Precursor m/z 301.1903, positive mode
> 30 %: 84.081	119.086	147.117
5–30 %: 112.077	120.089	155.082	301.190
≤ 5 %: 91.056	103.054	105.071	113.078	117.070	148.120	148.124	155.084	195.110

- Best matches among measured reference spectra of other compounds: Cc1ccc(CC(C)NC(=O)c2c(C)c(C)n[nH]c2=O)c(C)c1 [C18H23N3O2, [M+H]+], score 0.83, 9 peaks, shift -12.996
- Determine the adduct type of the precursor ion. [M+H-NH3]+
- Candidate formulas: C13H28ClN7 (+0.3 ppm), C18H27N3O2 (-2.4 ppm), C16H26F3N3 (+5.3 ppm), C17H32ClNO2 (-8.1 ppm); 11 CHNOPSFCl formulas within 10 ppm
- State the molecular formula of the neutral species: C18H27N3O2
- Which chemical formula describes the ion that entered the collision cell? C18H25N2O2+
- What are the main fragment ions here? 155.082 C7H11N2O2+; 148.124 C11H16+; 147.117 C11H15+; 119.086 C9H11+; 112.077 C6H10NO+; 105.071 C8H9+; 91.056 C7H7+; 84.081 C5H10N+
- How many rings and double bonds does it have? 7
- Output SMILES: Cc1ccc(CC(C)NC(=O)C2CCCN(C(N)=O)C2)c(C)c1
- What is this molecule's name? N3-[1-(2,4-dimethylphenyl)propan-2-yl]piperidine-1,3-dicarboxamide
- Instrument: Bruker timsTOF Pro 2
- Which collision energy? 20/40/60 eV combined
- CCS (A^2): 167.1
